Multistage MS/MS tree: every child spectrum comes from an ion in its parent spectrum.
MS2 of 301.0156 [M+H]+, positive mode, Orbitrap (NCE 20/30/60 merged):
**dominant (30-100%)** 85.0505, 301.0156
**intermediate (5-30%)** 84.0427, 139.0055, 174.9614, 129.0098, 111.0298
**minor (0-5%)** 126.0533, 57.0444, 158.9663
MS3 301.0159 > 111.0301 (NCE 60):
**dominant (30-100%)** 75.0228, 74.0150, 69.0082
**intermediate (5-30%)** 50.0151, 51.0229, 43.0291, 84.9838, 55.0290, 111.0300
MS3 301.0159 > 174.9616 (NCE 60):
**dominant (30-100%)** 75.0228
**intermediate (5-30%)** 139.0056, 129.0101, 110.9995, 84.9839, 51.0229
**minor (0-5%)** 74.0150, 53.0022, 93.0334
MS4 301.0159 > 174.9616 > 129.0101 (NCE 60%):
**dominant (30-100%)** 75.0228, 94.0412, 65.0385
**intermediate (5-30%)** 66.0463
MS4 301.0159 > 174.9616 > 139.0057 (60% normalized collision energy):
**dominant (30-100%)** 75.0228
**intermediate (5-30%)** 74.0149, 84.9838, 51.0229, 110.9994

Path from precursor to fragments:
C10H10ClN4O3S+ -(C7H7ClO2S)-> C3H3N4O+
C10H10ClN4O3S+ -(C4H6N4O)-> C6H4ClO2S+
FORMULA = C10H9ClN4O3S
SMILES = O=C(CS(=O)(=O)c1ccc(Cl)cc1)Nc1ncn[nH]1
